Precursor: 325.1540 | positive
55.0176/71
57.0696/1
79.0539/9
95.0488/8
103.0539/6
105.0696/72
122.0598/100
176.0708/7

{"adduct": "[M+H]+", "formula": "C19H20N2O3", "smiles": "c1ccc2c(c1)OCCC(=O)N2CC(=O)NC(C)c1ccccc1", "instrument": "Orbitrap ID-X", "collision_energy": "NCE 60%"}
